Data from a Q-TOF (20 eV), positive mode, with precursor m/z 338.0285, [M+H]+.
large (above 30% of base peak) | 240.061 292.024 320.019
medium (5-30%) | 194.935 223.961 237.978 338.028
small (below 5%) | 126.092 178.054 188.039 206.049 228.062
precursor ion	C12H17ClNO4S2+
neutral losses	H2O (water) to 320.019; CH2O2 (formic acid (or H2O + CO)) to 292.024
formula	C12H16ClNO4S2
rdbe	5
groups	carboxylic acid, sulfonamide, piperidine, thiophene, aryl chloride
smiles	Cc1cc(S(=O)(=O)N2CC(C(=O)O)CCC2C)sc1Cl
